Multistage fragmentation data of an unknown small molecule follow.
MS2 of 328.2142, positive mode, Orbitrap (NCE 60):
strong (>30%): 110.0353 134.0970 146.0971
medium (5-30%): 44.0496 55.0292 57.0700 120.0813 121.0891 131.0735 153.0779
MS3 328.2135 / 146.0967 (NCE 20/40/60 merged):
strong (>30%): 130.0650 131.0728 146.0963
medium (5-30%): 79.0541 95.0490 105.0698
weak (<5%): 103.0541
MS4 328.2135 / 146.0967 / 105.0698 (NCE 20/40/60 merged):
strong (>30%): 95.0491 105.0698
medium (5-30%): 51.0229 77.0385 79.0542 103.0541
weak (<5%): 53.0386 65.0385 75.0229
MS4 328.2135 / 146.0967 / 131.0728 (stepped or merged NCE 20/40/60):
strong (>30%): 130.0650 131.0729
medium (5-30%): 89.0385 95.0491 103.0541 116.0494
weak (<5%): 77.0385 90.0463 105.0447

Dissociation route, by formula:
C18H26N5O+, minus C8H14N4O gives C10H12N+, minus C2H3N gives C8H9+
C18H26N5O+, minus C8H14N4O gives C10H12N+, minus CH3 gives C9H9N+
Adduct:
[M+H]+
Suggest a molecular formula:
C18H25N5O
Give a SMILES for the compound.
CN1CCN(C(=O)Nc2cnn(C(C)(C)C)c2)Cc2ccccc21
